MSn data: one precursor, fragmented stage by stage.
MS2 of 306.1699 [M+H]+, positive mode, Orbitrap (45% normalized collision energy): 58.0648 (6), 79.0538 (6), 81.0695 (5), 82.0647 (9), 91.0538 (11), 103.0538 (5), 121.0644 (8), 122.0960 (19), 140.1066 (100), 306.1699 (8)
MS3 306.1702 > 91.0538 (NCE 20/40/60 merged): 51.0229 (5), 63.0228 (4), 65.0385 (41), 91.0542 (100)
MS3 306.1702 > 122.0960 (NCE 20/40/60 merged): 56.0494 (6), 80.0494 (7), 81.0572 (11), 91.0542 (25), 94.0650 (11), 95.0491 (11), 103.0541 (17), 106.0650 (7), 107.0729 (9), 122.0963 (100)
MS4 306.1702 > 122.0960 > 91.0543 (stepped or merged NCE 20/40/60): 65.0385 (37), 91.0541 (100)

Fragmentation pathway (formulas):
C17H24NO4+ -(C10H17NO4)-> C7H7+
C17H24NO4+ -(C9H12O4)-> C8H12N+ -(CH5N)-> C7H7+
{"formula": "C17H23NO4", "smiles": "CN1C2CC(OC(=O)C(CO)c3ccccc3)CC1C(O)C2", "name": "anisodamine", "main_family": "Solanaceae"}
